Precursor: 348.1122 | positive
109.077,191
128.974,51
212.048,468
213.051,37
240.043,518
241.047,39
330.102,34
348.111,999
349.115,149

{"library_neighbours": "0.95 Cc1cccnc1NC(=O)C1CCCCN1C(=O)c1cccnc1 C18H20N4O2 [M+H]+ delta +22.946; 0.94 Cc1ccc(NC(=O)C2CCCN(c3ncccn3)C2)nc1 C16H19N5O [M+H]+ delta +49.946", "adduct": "[M+H]+", "formula": "C17H18ClN3O3", "smiles": "Cc1ccc(NC(=O)C2CCN(C(=O)c3ccc(Cl)o3)CC2)nc1", "name": "1-(5-chlorofuran-2-carbonyl)-N-(5-methylpyridin-2-yl)piperidine-4-carboxamide", "instrument": "Bruker timsTOF Pro 2", "collision_energy": "20 eV"}
